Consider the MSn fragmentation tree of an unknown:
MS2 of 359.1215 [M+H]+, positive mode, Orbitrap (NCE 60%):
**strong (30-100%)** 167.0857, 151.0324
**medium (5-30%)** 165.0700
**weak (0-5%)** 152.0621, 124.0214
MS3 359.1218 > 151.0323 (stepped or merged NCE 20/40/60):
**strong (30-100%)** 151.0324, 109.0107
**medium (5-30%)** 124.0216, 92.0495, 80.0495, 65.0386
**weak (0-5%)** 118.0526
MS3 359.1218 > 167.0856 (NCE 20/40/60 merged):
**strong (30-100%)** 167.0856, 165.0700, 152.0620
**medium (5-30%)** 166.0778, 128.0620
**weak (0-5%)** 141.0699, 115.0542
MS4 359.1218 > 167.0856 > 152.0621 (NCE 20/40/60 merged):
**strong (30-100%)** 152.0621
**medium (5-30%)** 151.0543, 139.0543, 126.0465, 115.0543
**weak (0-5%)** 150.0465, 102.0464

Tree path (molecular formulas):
C22H19N2OS+ -(C15H12O)-> C7H7N2S+
C22H19N2OS+ -(C9H8N2OS)-> C13H11+ -(CH3)-> C12H8+
Question: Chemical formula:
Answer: C22H18N2OS
Question: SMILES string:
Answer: O=C(CC(c1ccccc1)c1ccccc1)Nc1nc2ccccc2s1
Question: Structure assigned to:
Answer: IGS-1.76
